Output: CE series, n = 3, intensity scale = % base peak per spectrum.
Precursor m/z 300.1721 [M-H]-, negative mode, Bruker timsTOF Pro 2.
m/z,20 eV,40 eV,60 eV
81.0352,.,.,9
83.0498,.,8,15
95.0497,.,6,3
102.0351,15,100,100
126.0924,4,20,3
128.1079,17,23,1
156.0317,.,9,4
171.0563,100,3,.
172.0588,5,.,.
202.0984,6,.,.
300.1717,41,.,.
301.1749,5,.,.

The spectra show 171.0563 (C10H7N2O-) as the strongest signal at low energy, with 102.0351 (C7H4N-) taking its place at high energy.
Exercise: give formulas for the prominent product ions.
171.0563 C10H7N2O-, 128.1079 C7H14NO-, 126.0924 C7H12NO-, 102.0351 C7H4N-, 83.0498 C5H7O-
Elemental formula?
C17H23N3O2
Any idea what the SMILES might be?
CC(NC(=O)N(C)CC1CCCC1O)c1cccc(C#N)c1
